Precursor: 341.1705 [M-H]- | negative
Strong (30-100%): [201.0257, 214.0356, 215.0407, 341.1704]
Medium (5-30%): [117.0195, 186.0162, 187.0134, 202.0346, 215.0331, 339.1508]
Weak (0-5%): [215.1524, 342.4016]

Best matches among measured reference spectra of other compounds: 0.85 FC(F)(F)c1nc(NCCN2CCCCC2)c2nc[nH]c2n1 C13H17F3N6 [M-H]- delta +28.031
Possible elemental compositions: C15H21F3N6 (-0.6 ppm), C10H27N6O5P (-0.8 ppm), C14H28F2N2O3S (-3.2 ppm), C15H32FO3PS (-4.7 ppm), C14H26ClF3N4 (-5.9 ppm); 46 CHNOPSFCl formulas within 10 ppm
Q: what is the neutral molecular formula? C15H21F3N6
Rings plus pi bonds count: 7
What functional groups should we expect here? tertiary amine, piperidine, imidazole, pyrimidine, trifluoromethyl
Elucidated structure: CCC1CCCCN1CCNc1nc(C(F)(F)F)nc2[nH]cnc12
Instrument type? Bruker timsTOF Pro 2
CE: 40 eV
CCS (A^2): 185.2
